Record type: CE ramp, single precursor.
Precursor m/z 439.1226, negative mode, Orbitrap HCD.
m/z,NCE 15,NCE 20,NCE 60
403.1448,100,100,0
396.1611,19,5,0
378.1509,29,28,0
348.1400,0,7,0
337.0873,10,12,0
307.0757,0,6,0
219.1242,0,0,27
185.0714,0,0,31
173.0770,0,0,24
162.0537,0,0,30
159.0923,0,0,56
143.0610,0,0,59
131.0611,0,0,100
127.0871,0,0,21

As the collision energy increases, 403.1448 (C24H20FN2O3-) gives way to 131.0611 (C8H7N2-) as the dominant ion.
ADDUCT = [M+Cl]-
FRAGMENTS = 403.1448 C24H20FN2O3-, 378.1509 C23H21FNO3-, 185.0714 C11H9N2O-, 173.0770 C12H10F-, 159.0923 C10H11N2-, 143.0610 C9H7N2-, 131.0611 C8H7N2-
FORMULA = C24H21FN2O3
SMILES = CC(C(=O)Nc1cc(C#N)ccc1CCCC(=O)O)c1ccc(F)c2ccccc12
NAME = ONO-AE3-208
